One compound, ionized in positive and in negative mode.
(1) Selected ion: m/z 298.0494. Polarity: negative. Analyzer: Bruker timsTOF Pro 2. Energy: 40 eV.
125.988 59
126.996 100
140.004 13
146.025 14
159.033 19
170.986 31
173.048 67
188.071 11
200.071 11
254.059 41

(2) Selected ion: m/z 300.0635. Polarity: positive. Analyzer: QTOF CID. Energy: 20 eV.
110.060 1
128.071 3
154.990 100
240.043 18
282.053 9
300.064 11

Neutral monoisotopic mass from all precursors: 299.0567 from 298.0494 as [M-H]-; 299.0562 from 300.0635 as [M+H]+.
1. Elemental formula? C13H14ClNO5
2. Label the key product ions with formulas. from the [M-H]- precursor, 254.059 C12H13ClNO3-; 173.048 C10H7NO2-; 159.033 C9H5NO2-; 126.996 C6H4ClO-; 125.988 C6H3ClO-
3. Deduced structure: O=C(O)CC1CN(C(=O)c2cc(O)ccc2Cl)CCO1
